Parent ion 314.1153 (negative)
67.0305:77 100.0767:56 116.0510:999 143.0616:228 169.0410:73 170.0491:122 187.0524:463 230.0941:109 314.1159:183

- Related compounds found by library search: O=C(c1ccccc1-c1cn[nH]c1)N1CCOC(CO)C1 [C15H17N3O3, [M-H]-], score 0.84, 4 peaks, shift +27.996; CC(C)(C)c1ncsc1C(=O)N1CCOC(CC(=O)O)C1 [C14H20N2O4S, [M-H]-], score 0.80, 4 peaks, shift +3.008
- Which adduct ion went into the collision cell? [M-H]-
- Possible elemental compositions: C16H17N3O4 (+2.1 ppm), C14H22FN3S2 (-4.3 ppm), C14H14FN7O (-5.7 ppm), C8H22ClN7O2S (-5.9 ppm), C16H17F4NO (-6.5 ppm); 43 CHNOPSFCl formulas within 10 ppm
- Molecular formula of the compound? C16H17N3O4
- Which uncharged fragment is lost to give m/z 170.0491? C6H10NO3
- What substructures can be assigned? carboxylic acid, amide, benzene ring, morpholine, pyrazole
- What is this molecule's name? 2-{4-[2-(1H-pyrazol-1-yl)benzoyl]morpholin-2-yl}acetic acid
- Connectivity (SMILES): O=C(O)CC1CN(C(=O)c2ccccc2-n2cccn2)CCO1
- Instrument: Bruker timsTOF Pro 2
- Collision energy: 20/40/60 eV combined
- CCS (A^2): 172.4
